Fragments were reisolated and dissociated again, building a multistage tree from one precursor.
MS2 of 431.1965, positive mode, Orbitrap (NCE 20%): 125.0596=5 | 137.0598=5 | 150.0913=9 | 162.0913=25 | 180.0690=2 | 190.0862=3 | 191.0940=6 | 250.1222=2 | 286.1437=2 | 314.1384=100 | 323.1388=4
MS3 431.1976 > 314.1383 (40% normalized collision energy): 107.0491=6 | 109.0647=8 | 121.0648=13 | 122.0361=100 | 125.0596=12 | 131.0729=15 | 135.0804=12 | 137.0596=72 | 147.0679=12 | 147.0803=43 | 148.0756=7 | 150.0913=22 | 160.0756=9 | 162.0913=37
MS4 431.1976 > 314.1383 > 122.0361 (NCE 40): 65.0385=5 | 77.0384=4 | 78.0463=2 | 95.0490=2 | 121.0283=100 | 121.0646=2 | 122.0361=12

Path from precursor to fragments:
C26H27N2O4+ -(C8H7N)-> C18H20NO4+ -(C11H14NO2)-> C7H6O2+
Adduct: [M+H]+
Formula: C26H26N2O4
Smiles: COc1ccc(C(CNC(=O)COc2ccccc2OC)c2c[nH]c3ccccc23)cc1
Name: N-[2-(1H-indol-3-yl)-2-(4-methoxyphenyl)ethyl]-2-(2-methoxyphenoxy)acetamide
